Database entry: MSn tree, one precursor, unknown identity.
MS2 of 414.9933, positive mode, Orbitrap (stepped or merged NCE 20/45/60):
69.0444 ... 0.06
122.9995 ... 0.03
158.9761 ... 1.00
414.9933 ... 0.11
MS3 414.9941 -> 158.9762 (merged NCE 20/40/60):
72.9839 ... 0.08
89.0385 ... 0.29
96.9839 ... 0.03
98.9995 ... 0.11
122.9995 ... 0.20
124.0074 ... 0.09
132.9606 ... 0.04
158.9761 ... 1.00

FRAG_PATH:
C18H15Cl4N2O+ -(C11H10Cl2N2O)-> C7H5Cl2+
1. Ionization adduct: [M+H]+
2. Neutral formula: C18H14Cl4N2O
3. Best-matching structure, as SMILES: Clc1ccc(COC(Cn2ccnc2)c2ccc(Cl)cc2Cl)c(Cl)c1
4. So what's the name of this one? Miconazole
